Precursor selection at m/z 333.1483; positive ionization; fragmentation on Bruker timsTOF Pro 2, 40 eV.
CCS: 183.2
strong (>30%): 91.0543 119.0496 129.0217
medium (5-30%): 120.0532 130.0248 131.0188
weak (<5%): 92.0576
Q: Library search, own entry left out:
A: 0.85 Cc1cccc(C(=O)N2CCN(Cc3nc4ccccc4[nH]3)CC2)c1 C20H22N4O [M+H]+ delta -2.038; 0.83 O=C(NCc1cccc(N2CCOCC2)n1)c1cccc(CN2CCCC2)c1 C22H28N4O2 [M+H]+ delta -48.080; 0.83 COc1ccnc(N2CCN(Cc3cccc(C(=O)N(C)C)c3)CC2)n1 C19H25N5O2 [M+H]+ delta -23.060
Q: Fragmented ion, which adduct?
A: [M+H]+
Q: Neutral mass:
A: 332.1404
Q: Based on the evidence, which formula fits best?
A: C17H21ClN4O
Q: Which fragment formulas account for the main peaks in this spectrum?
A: 129.0217 C5H6ClN2+, 119.0496 C8H7O+, 91.0543 C7H7+
Q: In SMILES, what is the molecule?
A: Cc1ccc(C(=O)N2CCN(Cc3c(Cl)cnn3C)CC2)cc1
Q: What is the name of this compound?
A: 1-[(4-chloro-1-methyl-1H-pyrazol-5-yl)methyl]-4-(4-methylbenzoyl)piperazine
